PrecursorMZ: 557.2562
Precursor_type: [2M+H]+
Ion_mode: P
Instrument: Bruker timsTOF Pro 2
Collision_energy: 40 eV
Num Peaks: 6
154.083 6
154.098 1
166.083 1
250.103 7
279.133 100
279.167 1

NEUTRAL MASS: 278.1242
FORMULA: C12H17F3N2O2
SMILES: O=C1CCC(C(=O)N2CCCC(C(F)(F)F)C2)CN1
